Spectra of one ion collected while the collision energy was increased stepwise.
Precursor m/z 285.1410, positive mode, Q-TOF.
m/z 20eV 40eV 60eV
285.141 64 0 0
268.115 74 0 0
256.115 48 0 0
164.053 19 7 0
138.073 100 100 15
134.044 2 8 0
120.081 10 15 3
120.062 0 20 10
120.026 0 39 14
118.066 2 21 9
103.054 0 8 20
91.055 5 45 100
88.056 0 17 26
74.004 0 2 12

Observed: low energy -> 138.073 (C5H10F2NO+) base peak; high energy -> 91.055 (C7H7+) base peak.
ADDUCT: [M+H]+
FORMULA: C14H18F2N2O2
SMILES: NCC(C(=O)N1CCOCC(F)(F)C1)c1ccccc1
